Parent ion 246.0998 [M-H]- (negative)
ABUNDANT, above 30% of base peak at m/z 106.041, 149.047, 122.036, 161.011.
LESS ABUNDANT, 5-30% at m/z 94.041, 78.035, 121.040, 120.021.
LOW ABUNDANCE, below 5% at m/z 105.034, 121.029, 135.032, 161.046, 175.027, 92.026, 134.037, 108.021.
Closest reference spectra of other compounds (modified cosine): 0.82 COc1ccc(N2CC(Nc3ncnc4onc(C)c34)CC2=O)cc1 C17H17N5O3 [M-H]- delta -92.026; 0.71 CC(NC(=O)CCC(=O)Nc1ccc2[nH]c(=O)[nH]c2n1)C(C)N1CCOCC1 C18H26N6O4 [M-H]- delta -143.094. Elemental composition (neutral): C11H13N5O2. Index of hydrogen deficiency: 8. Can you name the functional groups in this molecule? amide, pyrimidine. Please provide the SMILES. Cc1noc2ncnc(N(CC(N)=O)C3CC3)c12. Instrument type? Bruker timsTOF Pro 2. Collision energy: 40 eV. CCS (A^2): 155.7.
